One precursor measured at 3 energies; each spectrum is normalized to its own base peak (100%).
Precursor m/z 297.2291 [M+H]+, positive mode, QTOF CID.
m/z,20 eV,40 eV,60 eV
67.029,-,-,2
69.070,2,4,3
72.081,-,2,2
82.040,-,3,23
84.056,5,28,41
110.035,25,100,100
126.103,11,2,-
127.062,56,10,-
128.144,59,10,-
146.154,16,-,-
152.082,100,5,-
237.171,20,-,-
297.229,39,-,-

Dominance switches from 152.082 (C7H10N3O+) to 110.035 (C4H4N3O+) across the collision energy range.
- Give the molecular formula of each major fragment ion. 237.171 C12H21N4O+; 152.082 C7H10N3O+; 146.154 C8H20NO+; 128.144 C8H18N+; 127.062 C4H7N4O+; 126.103 C6H12N3+; 110.035 C4H4N3O+; 84.056 C3H6N3+
- Neutral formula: C15H28N4O2
- Can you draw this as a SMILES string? CCCC(O)(CCC)CNC(=O)Nc1ccnn1C(C)C
